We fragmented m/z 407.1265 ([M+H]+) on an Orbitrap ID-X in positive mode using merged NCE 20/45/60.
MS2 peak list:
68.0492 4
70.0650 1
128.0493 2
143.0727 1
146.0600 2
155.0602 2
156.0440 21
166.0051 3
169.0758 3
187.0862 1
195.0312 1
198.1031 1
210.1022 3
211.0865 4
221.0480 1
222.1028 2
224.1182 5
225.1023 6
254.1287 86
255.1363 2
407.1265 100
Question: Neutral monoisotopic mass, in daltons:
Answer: 406.1197
Question: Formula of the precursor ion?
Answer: C22H20ClN4O2+
Question: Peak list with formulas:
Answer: 254.1287 C15H16N3O+, 225.1023 C14H13N2O+, 156.0440 C10H6NO+
Question: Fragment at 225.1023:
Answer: C14H13N2O+
Question: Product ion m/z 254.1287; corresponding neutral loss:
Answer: C7H4ClNO
Question: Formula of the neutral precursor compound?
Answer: C22H19ClN4O2
Question: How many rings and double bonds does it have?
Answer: 15
Question: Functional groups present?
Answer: amide, tertiary amine, benzene ring, pyridine, aryl chloride
Question: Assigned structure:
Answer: CN(C(=O)c1ccc2ncccc2c1)C1CN(Cc2noc3ccc(Cl)cc23)C1
